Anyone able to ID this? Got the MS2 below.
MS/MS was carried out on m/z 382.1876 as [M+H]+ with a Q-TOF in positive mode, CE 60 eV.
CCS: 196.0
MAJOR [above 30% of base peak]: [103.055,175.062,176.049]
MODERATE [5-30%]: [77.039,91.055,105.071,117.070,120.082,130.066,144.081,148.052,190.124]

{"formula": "C20H23N5O3", "smiles": "C1COCCN1CC(NC(=O)c1cnc2c(cnn2C)c1O)c1ccccc1"}
